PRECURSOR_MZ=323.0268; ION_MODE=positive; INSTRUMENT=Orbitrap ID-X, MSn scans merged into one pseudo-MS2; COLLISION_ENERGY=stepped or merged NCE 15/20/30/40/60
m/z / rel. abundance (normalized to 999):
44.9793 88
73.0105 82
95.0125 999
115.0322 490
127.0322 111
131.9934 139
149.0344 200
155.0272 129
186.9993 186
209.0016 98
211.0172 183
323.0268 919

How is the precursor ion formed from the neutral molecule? [M+H]+. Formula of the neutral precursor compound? C12H10N4O3S2. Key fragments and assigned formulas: 211.0172 C8H7N2O3S+, 186.9993 C6H7N2OS2+, 115.0322 C4H7N2S+. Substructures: amide; thioether; furan; thiazole. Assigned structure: Cc1csc(NC(=O)CSc2nnc(-c3ccco3)o2)n1.
